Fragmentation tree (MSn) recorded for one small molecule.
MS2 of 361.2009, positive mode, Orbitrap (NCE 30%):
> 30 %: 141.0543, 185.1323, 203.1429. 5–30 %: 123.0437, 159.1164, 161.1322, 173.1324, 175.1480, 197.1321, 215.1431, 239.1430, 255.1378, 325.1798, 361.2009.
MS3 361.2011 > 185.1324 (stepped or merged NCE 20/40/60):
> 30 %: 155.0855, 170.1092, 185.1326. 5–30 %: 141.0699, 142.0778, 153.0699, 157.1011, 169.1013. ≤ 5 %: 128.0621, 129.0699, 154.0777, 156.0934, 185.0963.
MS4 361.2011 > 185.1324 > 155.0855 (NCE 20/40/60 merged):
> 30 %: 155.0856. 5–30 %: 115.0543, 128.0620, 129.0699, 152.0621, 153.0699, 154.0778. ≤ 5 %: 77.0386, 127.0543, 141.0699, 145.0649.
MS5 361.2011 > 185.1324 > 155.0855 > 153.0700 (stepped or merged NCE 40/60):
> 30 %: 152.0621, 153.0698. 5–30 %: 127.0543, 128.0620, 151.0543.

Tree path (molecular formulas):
C21H29O5+ -(C7H12O5)-> C14H17+ -(C2H6)-> C12H11+ -(H2)-> C12H9+
1. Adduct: [M+H]+
2. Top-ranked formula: C21H28O5
3. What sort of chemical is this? Naphthopyrans
4. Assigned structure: CC1CC(=O)C2=C(O1)OC1(C)CCC3C(C)(C)C4OC4C(=O)C3(C)C1C2
